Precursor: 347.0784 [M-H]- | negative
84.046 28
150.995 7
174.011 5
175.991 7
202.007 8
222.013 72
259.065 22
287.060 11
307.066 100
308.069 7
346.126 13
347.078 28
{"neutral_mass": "348.0852", "formula": "C15H16ClF3N2O2", "fragments": "307.066 C15H13ClFN2O2-, 287.060 C15H12ClN2O2-, 222.013 C11H6ClFNO-, 150.995 C8H4ClO-, 84.046 C4H6NO-", "smiles": "O=C(CCN1CCCC1=O)NC(c1ccc(Cl)cc1)C(F)(F)F", "instrument": "Bruker timsTOF Pro 2", "collision_energy": "20/40/60 eV combined", "ccs": "173.8"}
